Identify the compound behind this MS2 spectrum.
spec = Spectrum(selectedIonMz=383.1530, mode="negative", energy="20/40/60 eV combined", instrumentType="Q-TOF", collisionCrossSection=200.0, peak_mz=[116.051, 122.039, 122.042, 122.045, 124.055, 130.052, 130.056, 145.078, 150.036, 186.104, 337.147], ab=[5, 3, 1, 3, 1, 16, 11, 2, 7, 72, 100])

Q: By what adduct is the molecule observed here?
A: [M+HCOO]-
Q: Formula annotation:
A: C19H19FN4O
Q: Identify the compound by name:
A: 3-(3,5-dimethyl-1-phenyl-1H-pyrazol-4-yl)-1-[(4-fluorophenyl)methyl]urea
Q: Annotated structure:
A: Cc1nn(-c2ccccc2)c(C)c1NC(=O)NCc1ccc(F)cc1
